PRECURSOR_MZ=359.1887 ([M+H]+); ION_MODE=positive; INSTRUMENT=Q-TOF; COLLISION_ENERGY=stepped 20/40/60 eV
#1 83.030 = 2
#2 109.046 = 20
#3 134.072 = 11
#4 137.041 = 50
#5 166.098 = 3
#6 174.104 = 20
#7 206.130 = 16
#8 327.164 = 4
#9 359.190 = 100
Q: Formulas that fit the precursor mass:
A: C13H29Cl2FN6 (-0.2 ppm), C19H23FN4O2 (+2.6 ppm), C14H24ClFN8 (+5.0 ppm), C15H32Cl2N2O3 (+6.8 ppm); 59 CHNOPSFCl formulas within 10 ppm
Q: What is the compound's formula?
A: C19H23FN4O2
Q: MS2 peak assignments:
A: 327.164 C18H20FN4O+, 137.041 C8H6FO+, 109.046 C7H6F+
Q: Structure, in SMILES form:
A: COC1CC(CNC(=O)c2ccc(F)c(C)c2)N(c2cc(C)ncn2)C1
